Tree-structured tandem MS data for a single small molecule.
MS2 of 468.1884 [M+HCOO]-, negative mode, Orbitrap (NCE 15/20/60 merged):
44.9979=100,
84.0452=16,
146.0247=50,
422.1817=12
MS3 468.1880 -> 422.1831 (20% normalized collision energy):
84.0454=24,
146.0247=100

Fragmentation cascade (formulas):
C23H26N5O6- -(CH2O2)-> C22H24N5O4-
formula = C22H25N5O4
smiles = CN1C(=O)CC(CNC(=O)CCCN2C(=O)c3ccccc3C2=O)C1c1nccn1C
